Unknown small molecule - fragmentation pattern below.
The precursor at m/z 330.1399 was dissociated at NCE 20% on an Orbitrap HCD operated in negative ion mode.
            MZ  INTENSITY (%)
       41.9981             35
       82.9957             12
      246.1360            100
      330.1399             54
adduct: [M-H]-
neutral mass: 331.1467
precursor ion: C16H20N5OS-
fragments: 246.1360 C12H16N5O-; 82.9957 C4H3S-; 41.9981 CNO-
diagnostic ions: 41.9981 = cyanate
formula: C16H21N5OS
rdbe: 9
smiles: Cc1nc(NCCNC(=O)c2cccs2)cc(N2CCCC2)n1
